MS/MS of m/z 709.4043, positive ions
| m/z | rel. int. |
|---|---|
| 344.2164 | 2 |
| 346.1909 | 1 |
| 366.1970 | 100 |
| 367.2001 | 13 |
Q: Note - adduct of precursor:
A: [2M+Na]+
Q: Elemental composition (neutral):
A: C17H27F2N3O2
Q: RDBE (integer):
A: 5
Q: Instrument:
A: Bruker timsTOF Pro 2
Q: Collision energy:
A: 40 eV
Q: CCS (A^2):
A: 254.9
